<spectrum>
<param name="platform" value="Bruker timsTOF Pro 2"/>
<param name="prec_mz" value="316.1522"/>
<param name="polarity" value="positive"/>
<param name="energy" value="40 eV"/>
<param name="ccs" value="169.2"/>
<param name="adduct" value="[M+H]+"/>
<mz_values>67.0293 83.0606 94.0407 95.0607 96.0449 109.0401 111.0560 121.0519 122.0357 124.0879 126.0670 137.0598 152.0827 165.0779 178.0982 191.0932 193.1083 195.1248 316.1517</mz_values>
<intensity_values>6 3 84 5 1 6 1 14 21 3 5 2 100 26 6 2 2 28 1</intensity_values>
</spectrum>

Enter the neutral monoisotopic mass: 315.1444. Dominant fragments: 195.1248 C9H15N4O+; 152.0827 C7H10N3O+; 94.0407 C4H4N3+. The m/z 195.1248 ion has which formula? C9H15N4O+. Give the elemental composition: C14H17N7O2. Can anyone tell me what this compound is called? 3-[4-(4-methoxypyrimidin-2-yl)piperazine-1-carbonyl]pyrazin-2-amine. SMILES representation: COc1ccnc(N2CCN(C(=O)c3nccnc3N)CC2)n1.
